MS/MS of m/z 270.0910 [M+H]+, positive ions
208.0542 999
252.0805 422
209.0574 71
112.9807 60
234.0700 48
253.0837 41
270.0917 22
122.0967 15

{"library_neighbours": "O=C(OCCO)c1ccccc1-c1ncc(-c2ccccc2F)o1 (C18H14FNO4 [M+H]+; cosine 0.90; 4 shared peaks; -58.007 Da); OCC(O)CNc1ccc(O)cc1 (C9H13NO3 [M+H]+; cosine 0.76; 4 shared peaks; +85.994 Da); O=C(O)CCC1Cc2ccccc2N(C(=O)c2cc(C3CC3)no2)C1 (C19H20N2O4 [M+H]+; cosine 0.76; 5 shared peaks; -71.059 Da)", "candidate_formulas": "C11H15N3O3S (+1.2 ppm), C8H16FN3O4S (-3.1 ppm), C8H13F2N3O5 (+5.2 ppm), C13H16ClNO3 (+6.9 ppm), C10H18Cl2FN3 (-9.1 ppm); 27 CHNOPSFCl formulas within 10 ppm", "formula": "C11H15N3O3S", "fragments": "252.0805 C11H14N3O2S+, 234.0700 C11H12N3OS+, 208.0542 C9H10N3OS+, 112.9807 C3HN2OS+", "groups": "carboxylic acid, amide, piperidine", "smiles": "O=C(O)CCC1CCCN(C(=O)c2cnsn2)C1", "instrument": "Bruker timsTOF Pro 2", "collision_energy": "20 eV", "ccs": "155.0"}
